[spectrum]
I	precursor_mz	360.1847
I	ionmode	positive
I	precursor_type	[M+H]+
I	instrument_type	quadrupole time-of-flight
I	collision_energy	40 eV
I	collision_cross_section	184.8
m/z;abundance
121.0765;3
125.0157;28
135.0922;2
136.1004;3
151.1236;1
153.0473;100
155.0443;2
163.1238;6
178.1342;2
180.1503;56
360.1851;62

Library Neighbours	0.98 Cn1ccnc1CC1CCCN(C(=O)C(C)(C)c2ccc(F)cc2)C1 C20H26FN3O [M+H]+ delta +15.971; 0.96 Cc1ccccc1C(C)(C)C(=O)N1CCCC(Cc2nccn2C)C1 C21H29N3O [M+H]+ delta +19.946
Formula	C20H26ClN3O
Precursor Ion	C20H27ClN3O+
Rdbe	9
Groups	amide, benzene ring, piperidine, imidazole, aryl chloride
Smiles	Cn1ccnc1CC1CCCN(C(=O)C(C)(C)c2cccc(Cl)c2)C1
Name	2-(3-chlorophenyl)-2-methyl-1-{3-[(1-methyl-1H-imidazol-2-yl)methyl]piperidin-1-yl}propan-1-one
